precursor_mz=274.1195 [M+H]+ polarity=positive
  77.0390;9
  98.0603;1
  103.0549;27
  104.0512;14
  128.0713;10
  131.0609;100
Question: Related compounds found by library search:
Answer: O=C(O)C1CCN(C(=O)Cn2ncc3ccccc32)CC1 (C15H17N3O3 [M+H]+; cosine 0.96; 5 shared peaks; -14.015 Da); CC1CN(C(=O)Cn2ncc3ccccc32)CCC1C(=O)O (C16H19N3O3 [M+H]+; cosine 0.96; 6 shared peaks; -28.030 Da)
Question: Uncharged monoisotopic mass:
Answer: 273.1113
Question: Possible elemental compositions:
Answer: C11H22ClF2NS (-2.7 ppm), C12H20NO4P (-2.8 ppm), C14H15N3O3 (+3.2 ppm), C6H20ClN7OS (-6.0 ppm); 24 CHNOPSFCl formulas within 10 ppm
Question: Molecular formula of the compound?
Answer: C14H15N3O3
Question: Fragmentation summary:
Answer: 131.0609 C8H7N2+; 128.0713 C6H10NO2+; 77.0390 C6H5+
Question: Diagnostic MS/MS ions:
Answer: 77.0390 = phenyl
Question: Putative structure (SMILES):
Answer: O=C(O)C1CCN(C(=O)Cn2ncc3ccccc32)C1
Question: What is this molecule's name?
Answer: 1-[2-(1H-indazol-1-yl)acetyl]pyrrolidine-3-carboxylic acid
Question: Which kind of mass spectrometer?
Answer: Bruker timsTOF Pro 2
Question: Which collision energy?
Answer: 40 eV
Question: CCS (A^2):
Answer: 161.9
